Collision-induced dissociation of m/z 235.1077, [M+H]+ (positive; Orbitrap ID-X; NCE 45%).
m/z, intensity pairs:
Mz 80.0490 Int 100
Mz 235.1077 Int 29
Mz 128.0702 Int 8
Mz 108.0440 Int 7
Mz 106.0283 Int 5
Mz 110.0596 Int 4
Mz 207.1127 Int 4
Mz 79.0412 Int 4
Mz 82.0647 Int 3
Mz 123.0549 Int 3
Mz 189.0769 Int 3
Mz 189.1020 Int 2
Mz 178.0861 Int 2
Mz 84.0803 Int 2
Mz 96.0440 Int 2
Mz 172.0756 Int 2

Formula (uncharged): C12H14N2O3
Assigned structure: O=C(O)C1CCCN(C(=O)c2ccncc2)C1
